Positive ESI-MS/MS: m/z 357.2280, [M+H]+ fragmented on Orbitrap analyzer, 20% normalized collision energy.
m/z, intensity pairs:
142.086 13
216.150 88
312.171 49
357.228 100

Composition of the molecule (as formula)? C20H28N4O2. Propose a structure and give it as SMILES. CCNC(=O)CCCC(=O)N1CCCC(c2nc3ccc(C)cc3[nH]2)C1.
